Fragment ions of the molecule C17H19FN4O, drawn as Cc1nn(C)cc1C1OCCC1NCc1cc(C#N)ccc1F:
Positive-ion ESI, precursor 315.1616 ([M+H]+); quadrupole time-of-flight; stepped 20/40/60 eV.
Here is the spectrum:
+++ (over 30%): [134.0411 [C8H5FN+] / 315.1626 [C17H20FN4O+]]
++ (5 to 30%): [97.0769 [C5H9N2+] / 107.0301 [C7H4F+]]
+ (up to 5%): [109.0768 / 125.0717 [C6H9N2O+] / 191.0622 [C10H8FN2O+] / 219.0934 [C12H12FN2O+]]
Collision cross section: 166.8
